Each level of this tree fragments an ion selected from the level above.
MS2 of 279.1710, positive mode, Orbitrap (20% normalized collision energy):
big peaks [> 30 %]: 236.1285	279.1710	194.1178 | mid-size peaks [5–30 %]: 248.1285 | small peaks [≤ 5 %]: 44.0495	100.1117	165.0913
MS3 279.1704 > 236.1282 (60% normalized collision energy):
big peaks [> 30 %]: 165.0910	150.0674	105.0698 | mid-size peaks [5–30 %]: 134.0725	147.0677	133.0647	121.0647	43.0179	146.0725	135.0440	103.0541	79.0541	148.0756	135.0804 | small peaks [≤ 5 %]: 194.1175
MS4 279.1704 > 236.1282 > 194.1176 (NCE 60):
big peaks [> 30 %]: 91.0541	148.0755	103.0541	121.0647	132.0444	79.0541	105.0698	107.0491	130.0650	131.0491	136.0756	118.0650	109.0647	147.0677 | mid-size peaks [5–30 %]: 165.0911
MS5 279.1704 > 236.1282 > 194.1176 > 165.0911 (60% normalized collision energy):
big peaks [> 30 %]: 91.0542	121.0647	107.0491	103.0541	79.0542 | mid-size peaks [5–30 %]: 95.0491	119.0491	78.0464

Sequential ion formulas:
C15H23N2O3+ -(C2H5N)-> C13H18NO3+ -(C2H2O)-> C11H16NO2+ -(CH3N)-> C10H13O2+
{"adduct": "[M+H]+", "formula": "C15H22N2O3", "smiles": "CNCCC(=O)N1CCc2cc(OC)c(OC)cc2C1"}
